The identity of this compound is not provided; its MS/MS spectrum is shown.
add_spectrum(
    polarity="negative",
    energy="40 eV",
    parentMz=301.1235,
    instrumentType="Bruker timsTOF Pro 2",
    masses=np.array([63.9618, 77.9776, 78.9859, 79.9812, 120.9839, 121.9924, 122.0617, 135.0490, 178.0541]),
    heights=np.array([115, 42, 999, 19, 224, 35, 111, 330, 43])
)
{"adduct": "[M-H]-", "formula": "C13H22N2O4S", "smiles": "CC(C)(C)S(=O)(=O)CC(=O)NC1CC(=O)N(C2CC2)C1"}
